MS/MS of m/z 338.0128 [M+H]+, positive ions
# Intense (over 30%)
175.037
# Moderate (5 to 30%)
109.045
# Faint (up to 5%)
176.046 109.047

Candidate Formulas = C12H10F3NO3S2 (+0.3 ppm), C11H10Cl2F5NO (-1.3 ppm), C12H11ClF2NO4P (-8.0 ppm); 94 CHNOPSFCl formulas within 10 ppm
Formula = C12H10F3NO3S2
Fragments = 175.037 C8H6F3O+
Smiles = O=S(=O)(NCc1ccccc1OC(F)(F)F)c1ccsc1
Instrument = Bruker timsTOF Pro 2
Collision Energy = 20 eV
Ccs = 160.6
